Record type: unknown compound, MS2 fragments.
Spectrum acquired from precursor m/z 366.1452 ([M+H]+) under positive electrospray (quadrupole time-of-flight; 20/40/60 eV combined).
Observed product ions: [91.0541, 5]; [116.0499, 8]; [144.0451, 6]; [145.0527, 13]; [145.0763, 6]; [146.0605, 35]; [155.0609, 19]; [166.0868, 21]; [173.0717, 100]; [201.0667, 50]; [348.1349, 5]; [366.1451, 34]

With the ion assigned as [M+H]+, the free molecule has mass 366.1452 - 1.0073 = 365.1379.
Within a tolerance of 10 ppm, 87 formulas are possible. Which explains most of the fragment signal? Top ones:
C13H19N9O2S -0.9 ppm, 100%
C20H19N3O4 +1.0 ppm, 100%
C15H20ClN7O2 +3.3 ppm, 100%
C14H20N7O3P +3.8 ppm, 100%
Equal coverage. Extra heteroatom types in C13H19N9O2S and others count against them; C20H19N3O4 stands (+1.0 ppm, RDBE 13).
Fragment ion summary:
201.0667 C11H9N2O2+, loss of C9H11NO2
173.0717 C10H9N2O+, loss of C10H11NO3
166.0868 C9H12NO2+, loss of C11H8N2O2
155.0609 C10H7N2+, loss of C10H13NO4
146.0605 C9H8NO+, loss of C11H12N2O3
145.0527 C9H7NO+, loss of C11H13N2O3
116.0499 C8H6N+, loss of C12H14N2O4
Answer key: N-(3,4-dihydro-2H-1,5-benzodioxepin-7-yl)-2-(3-methyl-4-oxo-3,4-dihydrophthalazin-1-yl)acetamide (C20H19N3O4); SMILES Cn1nc(CC(=O)Nc2ccc3c(c2)OCCCO3)c2ccccc2c1=O
Heads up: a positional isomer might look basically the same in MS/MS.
